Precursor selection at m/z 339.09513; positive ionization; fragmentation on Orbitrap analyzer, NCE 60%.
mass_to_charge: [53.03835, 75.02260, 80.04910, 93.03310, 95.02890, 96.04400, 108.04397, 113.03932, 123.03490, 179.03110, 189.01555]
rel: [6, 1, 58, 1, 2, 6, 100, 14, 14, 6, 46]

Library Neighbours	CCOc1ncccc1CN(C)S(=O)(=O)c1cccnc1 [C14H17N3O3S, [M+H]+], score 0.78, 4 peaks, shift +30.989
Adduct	[M+H]+
Candidate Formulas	C16H13F3N2O3 (+0.1 ppm), C14H10N8O3 (+0.8 ppm), C19H15FN2OS (-3.1 ppm), C13H20ClFN2O3S (+3.4 ppm), C8H20F2N4O4S2 (-4.6 ppm); 52 CHNOPSFCl formulas within 5 ppm
Formula	C16H13F3N2O3
Groups	amide; benzene ring; pyridine; trifluoromethyl
Smiles	O=C(c1ccc(OC(F)(F)F)cc1)N1CCOc2ncccc2C1
